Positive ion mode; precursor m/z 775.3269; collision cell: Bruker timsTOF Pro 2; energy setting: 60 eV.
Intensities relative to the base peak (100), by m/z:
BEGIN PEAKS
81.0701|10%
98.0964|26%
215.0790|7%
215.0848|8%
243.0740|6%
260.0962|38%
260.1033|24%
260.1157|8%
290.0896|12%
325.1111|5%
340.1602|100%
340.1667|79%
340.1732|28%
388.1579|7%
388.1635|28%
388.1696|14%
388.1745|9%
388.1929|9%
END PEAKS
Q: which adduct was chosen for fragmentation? [2M+H]+. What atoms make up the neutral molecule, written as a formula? C18H24F3N3OS. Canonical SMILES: CSC1CCCC(NC(=O)C2CCc3nc(C)nc(C(F)(F)F)c3C2)C1.
